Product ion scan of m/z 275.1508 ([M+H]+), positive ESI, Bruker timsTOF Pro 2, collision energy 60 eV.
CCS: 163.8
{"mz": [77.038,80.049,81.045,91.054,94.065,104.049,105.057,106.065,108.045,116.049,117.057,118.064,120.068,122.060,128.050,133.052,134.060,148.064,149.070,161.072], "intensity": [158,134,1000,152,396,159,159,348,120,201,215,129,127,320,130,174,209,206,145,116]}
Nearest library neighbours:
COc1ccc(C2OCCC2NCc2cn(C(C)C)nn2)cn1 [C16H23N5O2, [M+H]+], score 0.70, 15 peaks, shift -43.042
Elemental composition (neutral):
C14H18N4O2
Which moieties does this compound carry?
methoxy, secondary amine, pyridine, pyrazole
Suggested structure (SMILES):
COc1ccc(C2OCCC2NCc2cc[nH]n2)cn1
Substance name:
(2R,3S)-2-(6-methoxypyridin-3-yl)-N-[(1H-pyrazol-3-yl)methyl]oxolan-3-amine
